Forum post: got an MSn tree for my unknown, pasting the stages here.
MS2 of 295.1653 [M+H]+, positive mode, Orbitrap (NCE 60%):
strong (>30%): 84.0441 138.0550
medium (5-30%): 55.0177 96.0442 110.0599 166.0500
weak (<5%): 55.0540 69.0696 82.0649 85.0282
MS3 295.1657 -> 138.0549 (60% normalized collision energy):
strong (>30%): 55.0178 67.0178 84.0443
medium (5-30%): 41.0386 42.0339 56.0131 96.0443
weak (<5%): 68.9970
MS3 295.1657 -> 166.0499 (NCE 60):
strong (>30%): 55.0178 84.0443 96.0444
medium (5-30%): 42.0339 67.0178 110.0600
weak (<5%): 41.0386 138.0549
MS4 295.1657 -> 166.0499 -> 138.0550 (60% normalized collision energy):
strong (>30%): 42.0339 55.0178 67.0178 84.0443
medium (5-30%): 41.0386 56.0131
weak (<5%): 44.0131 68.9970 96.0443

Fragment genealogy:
C15H23N2O4+ -(C8H15NO2)-> C7H8NO2+
C15H23N2O4+ -(C7H15NO)-> C8H8NO3+ -(CO)-> C7H8NO2+
What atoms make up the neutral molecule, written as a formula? C15H22N2O4. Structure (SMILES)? C(C(=O)NC1(CC)CCOCC1)n1c(C)cc(O)cc1=O.
